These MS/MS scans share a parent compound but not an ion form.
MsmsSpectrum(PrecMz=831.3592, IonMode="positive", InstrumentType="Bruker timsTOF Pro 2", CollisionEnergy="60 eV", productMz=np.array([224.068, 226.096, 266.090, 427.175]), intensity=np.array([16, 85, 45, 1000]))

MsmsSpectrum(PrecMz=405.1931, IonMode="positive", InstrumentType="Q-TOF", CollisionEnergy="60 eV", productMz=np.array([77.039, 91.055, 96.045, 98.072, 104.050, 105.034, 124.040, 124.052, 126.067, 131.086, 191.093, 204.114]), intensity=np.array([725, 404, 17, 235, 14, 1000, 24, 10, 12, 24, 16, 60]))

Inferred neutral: 404.1850 from 831.3592 as [2M+Na]+; 404.1858 from 405.1931 as [M+H]+
Q: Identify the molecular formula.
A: C23H24N4O3
Q: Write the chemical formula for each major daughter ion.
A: from the [2M+Na]+ precursor, 427.175 C23H24N4NaO3+, 266.090 C13H13N3NaO2+, 226.096 C11H13N3NaO+
Q: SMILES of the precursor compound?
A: CC(CNC(=O)c1ccccc1)c1noc(C2CCN(Cc3ccccc3)C2=O)n1
